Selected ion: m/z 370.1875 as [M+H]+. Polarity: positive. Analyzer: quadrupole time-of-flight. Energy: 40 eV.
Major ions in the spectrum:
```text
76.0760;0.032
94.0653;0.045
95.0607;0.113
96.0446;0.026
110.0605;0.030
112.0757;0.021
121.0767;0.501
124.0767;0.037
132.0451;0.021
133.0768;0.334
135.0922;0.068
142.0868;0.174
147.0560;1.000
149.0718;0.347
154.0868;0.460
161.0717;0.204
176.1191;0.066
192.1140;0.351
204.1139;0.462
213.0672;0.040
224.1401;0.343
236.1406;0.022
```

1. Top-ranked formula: C19H23N5O3
2. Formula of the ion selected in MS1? C19H24N5O3+
3. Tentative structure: COCCN1C(=O)CC(CNc2nc3ccccc3o2)C1c1cnn(C)c1
